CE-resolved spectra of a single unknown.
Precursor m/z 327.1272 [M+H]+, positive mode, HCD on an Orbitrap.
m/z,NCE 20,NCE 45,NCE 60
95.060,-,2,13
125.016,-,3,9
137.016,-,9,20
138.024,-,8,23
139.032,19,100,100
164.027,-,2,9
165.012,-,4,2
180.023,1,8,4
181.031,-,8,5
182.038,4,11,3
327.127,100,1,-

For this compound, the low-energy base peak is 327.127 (C17H19N4OS+) and the high-energy base peak is 139.032 (C6H7N2S+).
1. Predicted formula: C17H18N4OS
2. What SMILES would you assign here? c1cc(C(C)C)ccc1C=NNC(=O)c1c(C)nc2sccn12
